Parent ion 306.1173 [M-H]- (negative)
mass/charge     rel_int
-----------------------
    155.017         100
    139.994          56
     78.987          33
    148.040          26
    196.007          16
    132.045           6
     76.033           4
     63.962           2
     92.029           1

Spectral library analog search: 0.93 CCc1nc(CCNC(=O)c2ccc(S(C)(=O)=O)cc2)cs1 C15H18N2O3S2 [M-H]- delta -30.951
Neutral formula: C16H21NO3S
Write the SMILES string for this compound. CS(=O)(=O)c1ccc(C(=O)NCCC2=CCCCC2)cc1
Instrument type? Bruker timsTOF Pro 2
Energy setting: 40 eV
Collision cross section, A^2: 180.5
